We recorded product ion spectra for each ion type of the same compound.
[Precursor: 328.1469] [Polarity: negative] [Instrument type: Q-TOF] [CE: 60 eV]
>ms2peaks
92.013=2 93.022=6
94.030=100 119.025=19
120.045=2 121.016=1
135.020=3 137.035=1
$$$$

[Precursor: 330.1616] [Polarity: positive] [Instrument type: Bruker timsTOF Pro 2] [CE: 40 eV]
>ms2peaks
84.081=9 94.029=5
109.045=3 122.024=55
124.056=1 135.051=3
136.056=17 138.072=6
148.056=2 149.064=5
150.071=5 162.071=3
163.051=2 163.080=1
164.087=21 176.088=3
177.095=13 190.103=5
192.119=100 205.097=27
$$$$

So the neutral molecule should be 329.1542 from 328.1469 as [M-H]-, 329.1543 from 330.1616 as [M+H]+.
Formula: C18H20FN3O2
Fragments: from the [M-H]- precursor, 135.020 C6H3N2O2-; 119.025 C6H3N2O-; 94.030 C5H4NO-; 93.022 C5H3NO-
Smiles: c1c(F)ccc(N2CCCC(NC(=O)c3ccc(O)nc3)C2)c1C
